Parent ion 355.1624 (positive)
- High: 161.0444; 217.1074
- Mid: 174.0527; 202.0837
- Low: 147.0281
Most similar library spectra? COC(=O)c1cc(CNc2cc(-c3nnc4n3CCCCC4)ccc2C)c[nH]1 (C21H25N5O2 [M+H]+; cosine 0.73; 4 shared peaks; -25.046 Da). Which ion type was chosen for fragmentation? [M+Na]+. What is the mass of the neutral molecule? 332.1736. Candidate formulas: C18H24N2O4 (-1.3 ppm), C12H25N6O3P (+1.8 ppm), C10H26ClFN6O3 (-2.2 ppm), C19H25FN2S (+2.8 ppm); 20 CHNOPSFCl formulas within 5 ppm. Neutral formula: C18H24N2O4. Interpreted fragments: 217.1074 C11H16NNaO2+, 202.0837 C10H13NNaO2+, 174.0527 C8H9NNaO2+, 161.0444 C7H8NNaO2+. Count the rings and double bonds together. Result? 8. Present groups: amide, pyridine, furan. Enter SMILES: C(NC(=O)COc1c(C)n(CCC(C)C)ccc1=O)c1ccco1. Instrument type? Orbitrap ID-X. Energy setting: NCE 45%.
